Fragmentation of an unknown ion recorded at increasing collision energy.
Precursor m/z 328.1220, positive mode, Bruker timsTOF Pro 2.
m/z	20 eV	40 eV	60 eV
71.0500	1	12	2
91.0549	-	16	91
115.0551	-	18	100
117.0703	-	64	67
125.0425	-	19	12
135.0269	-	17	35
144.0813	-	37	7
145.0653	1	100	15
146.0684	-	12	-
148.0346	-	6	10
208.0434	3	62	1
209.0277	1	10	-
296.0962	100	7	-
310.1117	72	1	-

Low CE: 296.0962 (C14H18NO4S+) most intense. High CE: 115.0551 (C9H7+) most intense.
Question: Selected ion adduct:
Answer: [M+H]+
Question: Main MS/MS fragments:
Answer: 310.1117 C15H20NO4S+; 296.0962 C14H18NO4S+; 208.0434 C10H10NO2S+; 145.0653 C10H9O+; 144.0813 C10H10N+; 135.0269 C8H7S+; 125.0425 C7H9S+; 117.0703 C9H9+
Question: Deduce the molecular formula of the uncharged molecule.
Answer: C15H21NO5S
Question: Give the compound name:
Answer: N-(1-hydroxy-4-methoxybutan-2-yl)-5-methyl-1,1-dioxo-2,3-dihydro-1lambda6-benzothiophene-2-carboxamide
Question: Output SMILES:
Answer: COCCC(CO)NC(=O)C1Cc2cc(C)ccc2S1(=O)=O
